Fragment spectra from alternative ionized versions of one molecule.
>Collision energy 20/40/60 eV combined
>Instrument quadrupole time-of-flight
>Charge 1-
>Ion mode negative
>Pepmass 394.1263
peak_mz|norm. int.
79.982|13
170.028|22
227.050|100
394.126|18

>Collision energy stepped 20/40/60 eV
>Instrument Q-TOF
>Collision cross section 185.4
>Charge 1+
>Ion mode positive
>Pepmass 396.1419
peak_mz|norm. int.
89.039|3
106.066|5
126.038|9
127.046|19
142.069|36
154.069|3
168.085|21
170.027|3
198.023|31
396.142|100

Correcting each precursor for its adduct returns 395.1336 from 394.1263 as [M-H]-; 395.1346 from 396.1419 as [M+H]+.
1. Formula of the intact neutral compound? C18H25N3O3S2
2. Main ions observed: from the [M+H]+ precursor, 198.023 C8H8NO3S+; 168.085 C9H14NS+; 142.069 C7H12NS+; 127.046 C6H9NS+; 126.038 C6H8NS+
3. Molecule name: N,2-dimethyl-N-{1-[4-methyl-2-(propan-2-yl)-1,3-thiazol-5-yl]ethyl}-5-sulfamoylbenzamide
4. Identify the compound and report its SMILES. Cc1ccc(S(N)(=O)=O)cc1C(=O)N(C)C(C)c1sc(C(C)C)nc1C
